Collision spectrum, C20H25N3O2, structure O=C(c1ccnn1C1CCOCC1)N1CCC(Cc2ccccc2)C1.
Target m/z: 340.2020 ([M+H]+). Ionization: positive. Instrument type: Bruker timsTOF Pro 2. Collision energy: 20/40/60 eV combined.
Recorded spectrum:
ions:
  256.1453: 100
  95.0247: 51
  340.2029: 23
  162.1282: 23
  268.1451: 10
  109.0403: 9
  91.0549: 4
  145.1018: 4
CCS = 183.7
